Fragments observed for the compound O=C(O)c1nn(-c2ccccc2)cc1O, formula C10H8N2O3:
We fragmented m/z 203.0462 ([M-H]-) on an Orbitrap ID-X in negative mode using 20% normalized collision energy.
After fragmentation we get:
INTENSE [30-100%]: 132.0449; 203.0454 [C10H7N2O3-]
MODERATE [5-30%]: 92.0500; 159.0557 [C9H7N2O-]
